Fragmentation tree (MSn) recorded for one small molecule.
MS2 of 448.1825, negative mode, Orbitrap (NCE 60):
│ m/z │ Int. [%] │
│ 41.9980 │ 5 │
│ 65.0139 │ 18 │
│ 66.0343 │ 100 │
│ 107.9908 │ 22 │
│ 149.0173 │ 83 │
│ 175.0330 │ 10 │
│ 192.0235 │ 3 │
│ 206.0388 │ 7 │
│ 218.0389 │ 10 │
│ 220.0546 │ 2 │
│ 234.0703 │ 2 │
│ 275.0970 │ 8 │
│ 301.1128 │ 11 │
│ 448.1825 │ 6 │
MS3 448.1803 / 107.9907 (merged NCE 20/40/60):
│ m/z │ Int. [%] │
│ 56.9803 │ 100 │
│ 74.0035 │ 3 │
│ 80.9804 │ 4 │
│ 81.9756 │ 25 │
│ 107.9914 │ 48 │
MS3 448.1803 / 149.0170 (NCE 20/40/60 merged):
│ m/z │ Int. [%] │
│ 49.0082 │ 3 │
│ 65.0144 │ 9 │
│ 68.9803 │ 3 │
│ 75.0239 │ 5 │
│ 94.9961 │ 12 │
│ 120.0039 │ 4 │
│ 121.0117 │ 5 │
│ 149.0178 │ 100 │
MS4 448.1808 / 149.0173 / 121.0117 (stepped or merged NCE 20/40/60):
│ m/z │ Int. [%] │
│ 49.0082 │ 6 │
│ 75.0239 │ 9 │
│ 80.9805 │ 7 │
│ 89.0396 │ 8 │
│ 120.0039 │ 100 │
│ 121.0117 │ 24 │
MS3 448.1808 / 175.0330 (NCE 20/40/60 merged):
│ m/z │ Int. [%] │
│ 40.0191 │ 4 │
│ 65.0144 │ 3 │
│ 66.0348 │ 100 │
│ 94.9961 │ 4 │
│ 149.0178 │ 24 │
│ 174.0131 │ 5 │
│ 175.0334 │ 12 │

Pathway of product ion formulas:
C24H26N5O2S-, minus C17H21N3O2 gives C7H5N2S-, minus N2 gives C7H5S-
Question: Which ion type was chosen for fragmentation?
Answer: [M-H]-
Question: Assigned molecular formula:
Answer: C24H27N5O2S
Question: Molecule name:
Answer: 1-BENZYL-3-{4-[3-(THIOPHEN-2-YL)-1H-PYRAZOLE-5-CARBONYL]-1,4-DIAZEPAN-1-YL}PYRROLIDIN-2-ONE
Question: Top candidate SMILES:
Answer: c1(CN2CCC(N3CCCN(C(=O)c4cc(-c5cccs5)[nH]n4)CC3)C2=O)ccccc1
